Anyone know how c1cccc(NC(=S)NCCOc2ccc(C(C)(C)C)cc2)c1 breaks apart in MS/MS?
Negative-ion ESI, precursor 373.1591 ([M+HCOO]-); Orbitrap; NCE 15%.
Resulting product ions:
57.9751	20
117.0451	432
149.0963	573
177.0482	650
327.1524	999
